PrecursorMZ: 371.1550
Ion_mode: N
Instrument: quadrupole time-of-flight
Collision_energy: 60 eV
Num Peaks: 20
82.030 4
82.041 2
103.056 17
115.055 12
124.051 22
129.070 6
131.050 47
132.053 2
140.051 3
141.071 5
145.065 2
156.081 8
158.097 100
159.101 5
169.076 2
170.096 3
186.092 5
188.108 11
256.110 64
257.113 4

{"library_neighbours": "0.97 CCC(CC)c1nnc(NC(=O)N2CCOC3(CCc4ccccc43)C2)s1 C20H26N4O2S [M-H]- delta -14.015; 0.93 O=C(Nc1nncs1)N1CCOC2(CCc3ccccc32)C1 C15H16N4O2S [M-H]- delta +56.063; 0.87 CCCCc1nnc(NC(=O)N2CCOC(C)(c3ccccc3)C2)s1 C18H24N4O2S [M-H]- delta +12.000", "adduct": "[M-H]-", "formula": "C19H24N4O2S", "precursor_ion": "C19H23N4O2S-", "fragments": "188.108 C12H14NO-, 186.092 C12H12NO-, 158.097 C11H12N-, 131.050 C9H7O-, 129.070 C10H9-, 115.055 C9H7-, 103.056 C8H7-, 82.030 C4H4NO-", "smiles": "CCCCc1nnc(NC(=O)N2CCOC3(CCc4ccccc43)C2)s1"}
